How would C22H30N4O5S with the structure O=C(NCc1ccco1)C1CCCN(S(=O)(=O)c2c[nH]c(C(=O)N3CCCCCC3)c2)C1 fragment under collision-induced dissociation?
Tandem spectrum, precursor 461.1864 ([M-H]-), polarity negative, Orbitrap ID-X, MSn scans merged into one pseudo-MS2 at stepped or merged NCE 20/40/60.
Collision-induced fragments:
64.0190 = 535, 65.9982 = 174, 66.0346 = 114, 165.1025 = 230, 190.1101 = 1000, 191.1181 = 371, 206.1051 = 522, 461.1846 = 521
